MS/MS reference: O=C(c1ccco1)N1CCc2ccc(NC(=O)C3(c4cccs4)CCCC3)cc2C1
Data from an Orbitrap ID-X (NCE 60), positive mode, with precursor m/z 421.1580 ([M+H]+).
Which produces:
269.092 5 C15H13N2O3+
201.066 4 C11H9N2O2+
173.071 4 C10H9N2O+
153.073 3 C9H13S+
151.057 57 C9H11S+
120.081 8 C8H10N+
119.085 21 C9H11+
117.070 2 C9H9+
97.010 36 C5H5S+
95.013 100 C5H3O2+
91.054 29 C7H7+
85.010 21 C4H5S+
69.070 19 C5H9+
67.054 23 C5H7+
